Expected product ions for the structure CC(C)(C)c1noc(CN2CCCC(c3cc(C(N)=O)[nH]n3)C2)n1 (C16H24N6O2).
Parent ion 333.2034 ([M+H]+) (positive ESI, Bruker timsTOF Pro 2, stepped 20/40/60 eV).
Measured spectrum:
DOMINANT, >30% at m/z 190.0981 [C10H12N3O+],207.1248 [C10H15N4O+].
INTERMEDIATE, 5-30% at m/z 333.2037 [C16H25N6O2+],147.0564 [C8H7N2O+],135.0928 [C8H11N2+].
MINOR, <5% at m/z 134.0971,91.0545.
CCS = 185.4
